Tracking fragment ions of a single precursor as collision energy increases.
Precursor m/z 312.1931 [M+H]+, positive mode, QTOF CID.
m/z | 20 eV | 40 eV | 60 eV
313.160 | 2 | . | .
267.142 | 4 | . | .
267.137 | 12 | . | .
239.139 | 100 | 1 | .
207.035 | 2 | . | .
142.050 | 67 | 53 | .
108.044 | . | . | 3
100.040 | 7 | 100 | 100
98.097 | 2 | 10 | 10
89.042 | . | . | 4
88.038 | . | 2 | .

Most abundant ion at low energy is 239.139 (C12H19N2O3+); at high energy it is 100.040 (C4H6NO2+).
Q: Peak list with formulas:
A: 267.137 C13H19N2O4+; 239.139 C12H19N2O3+; 142.050 C6H8NO3+; 100.040 C4H6NO2+; 98.097 C6H12N+
Q: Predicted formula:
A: C15H25N3O4
Q: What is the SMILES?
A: CCNC(=O)C1(NC(=O)CCN2CCOC2=O)CCCCC1
